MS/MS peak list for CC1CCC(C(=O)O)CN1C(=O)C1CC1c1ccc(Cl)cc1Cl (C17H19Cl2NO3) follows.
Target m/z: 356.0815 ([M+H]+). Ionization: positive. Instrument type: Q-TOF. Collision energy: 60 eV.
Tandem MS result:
• 96.080 — 27
• 98.097 — 250
• 115.055 — 547
• 143.048 — 58
• 143.058 — 29
• 144.100 — 38
• 149.016 — 147
• 150.024 — 180
• 158.976 — 53
• 178.019 — 1000
CCS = 181.8
